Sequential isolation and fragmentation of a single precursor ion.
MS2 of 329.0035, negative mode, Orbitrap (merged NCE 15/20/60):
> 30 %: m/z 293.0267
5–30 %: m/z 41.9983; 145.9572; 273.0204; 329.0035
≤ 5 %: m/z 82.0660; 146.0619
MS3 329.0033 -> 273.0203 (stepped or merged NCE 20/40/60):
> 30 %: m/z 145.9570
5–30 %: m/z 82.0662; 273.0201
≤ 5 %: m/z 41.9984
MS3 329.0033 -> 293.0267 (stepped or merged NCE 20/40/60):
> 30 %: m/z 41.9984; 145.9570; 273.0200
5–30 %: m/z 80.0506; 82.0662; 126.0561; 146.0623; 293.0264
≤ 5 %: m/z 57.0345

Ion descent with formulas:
C11H13Cl3FN2O2- -(ClFH2)-> C11H11Cl2N2O2-
C11H13Cl3FN2O2- -(ClH)-> C11H12Cl2FN2O2-
Adduct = [M+Cl]-
Formula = C11H13Cl2FN2O2
Smiles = CC(C)(O)C(F)CNC(=O)c1cnc(Cl)cc1Cl
Name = (R)-4,6-DICHLORO-N-(2-FLUORO-3-HYDROXY-3-METHYLBUTYL)NICOTINAMIDE
